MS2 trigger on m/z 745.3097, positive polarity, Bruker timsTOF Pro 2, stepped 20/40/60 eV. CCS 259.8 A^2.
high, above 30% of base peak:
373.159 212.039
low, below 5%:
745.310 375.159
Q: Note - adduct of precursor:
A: [2M+H]+
Q: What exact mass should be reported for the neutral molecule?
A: 372.1508
Q: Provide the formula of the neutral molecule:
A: C20H24N2O3S
Q: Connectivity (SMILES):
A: Cc1cc(S(N)(=O)=O)cc(C(=O)N2CCCCC2c2ccccc2)c1C
